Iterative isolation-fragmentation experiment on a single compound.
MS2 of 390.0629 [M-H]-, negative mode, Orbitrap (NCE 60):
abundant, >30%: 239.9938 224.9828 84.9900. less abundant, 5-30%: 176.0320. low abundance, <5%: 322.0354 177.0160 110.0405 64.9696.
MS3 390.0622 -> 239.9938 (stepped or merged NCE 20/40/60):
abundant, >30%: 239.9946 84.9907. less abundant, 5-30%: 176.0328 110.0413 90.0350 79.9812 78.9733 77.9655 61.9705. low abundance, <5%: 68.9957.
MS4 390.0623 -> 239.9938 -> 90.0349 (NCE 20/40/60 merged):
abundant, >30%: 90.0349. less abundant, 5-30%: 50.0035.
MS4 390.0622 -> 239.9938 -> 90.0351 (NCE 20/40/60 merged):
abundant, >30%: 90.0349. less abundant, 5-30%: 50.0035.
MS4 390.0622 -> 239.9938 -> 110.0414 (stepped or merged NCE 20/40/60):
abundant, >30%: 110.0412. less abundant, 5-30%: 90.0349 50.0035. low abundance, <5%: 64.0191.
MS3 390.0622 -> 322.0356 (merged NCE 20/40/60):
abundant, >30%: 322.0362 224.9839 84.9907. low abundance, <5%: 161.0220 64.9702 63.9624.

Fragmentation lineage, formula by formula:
C16H15F3NO5S- -(CH5FO2)-> C15H10F2NO3S-
FORMULA: C16H16F3NO5S
SMILES: O=S(=O)(NCC(O)(c1ccco1)C1CC1)c1ccc(OC(F)(F)F)cc1
